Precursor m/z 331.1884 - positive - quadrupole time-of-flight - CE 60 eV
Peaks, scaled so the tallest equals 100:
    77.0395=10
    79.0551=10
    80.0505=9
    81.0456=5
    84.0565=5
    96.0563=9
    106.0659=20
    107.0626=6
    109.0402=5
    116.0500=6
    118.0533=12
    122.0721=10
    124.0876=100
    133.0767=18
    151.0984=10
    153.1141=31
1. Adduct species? [M+H]+
2. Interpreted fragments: 153.1141 C7H13N4+, 124.0876 C6H10N3+, 106.0659 C7H8N+
3. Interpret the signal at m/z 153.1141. C7H13N4+
4. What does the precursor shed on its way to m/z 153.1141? C9H10N2O2
5. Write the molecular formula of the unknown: C16H22N6O2
6. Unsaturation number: 9
7. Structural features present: amide; pyrrolidine; pyrazole
8. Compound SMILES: Cc1nc(C2CCN(C(=O)c3c[nH]nc3C3CCOCC3)C2)n[nH]1
9. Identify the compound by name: 5-methyl-3-{1-[3-(oxan-4-yl)-1H-pyrazole-4-carbonyl]pyrrolidin-3-yl}-1H-1,2,4-triazole
